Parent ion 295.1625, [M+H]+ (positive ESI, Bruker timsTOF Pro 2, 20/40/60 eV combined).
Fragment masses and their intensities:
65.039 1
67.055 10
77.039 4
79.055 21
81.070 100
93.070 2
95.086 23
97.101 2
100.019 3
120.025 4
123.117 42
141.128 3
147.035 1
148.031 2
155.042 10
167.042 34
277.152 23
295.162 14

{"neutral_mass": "294.1544", "precursor_ion": "C16H21F2N2O+", "fragments": "167.042 C8H5F2N2+; 123.117 C9H15+; 81.070 C6H9+", "diagnostic_ions": "77.039 = phenyl", "formula": "C16H20F2N2O", "rdbe": "7", "groups": "alcohol; aniline nitrogen; nitrile; benzene ring; aryl fluoride", "smiles": "N#Cc1cc(F)c(NCC2(CCO)CCCCC2)c(F)c1", "name": "3,5-difluoro-4-({[1-(2-hydroxyethyl)cyclohexyl]methyl}amino)benzonitrile"}
